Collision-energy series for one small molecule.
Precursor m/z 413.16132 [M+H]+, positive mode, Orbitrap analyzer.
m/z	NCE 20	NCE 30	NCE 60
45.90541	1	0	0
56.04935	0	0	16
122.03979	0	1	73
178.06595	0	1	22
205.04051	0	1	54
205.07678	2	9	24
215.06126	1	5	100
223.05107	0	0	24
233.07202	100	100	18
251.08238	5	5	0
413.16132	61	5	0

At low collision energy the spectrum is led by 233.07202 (C12H10FN2O2+); at high energy, 215.06126 (C12H8FN2O+) takes over.
1. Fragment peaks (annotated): 233.07202 C12H10FN2O2+; 215.06126 C12H8FN2O+; 205.07678 C11H10FN2O+; 205.04051 C10H6FN2O2+; 56.04935 C3H6N+
2. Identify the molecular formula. C21H21FN4O4
3. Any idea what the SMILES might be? CCOc1cn(-c2ccc(F)cc2)nc1C(=O)N1CCN(C(=O)c2ccco2)CC1
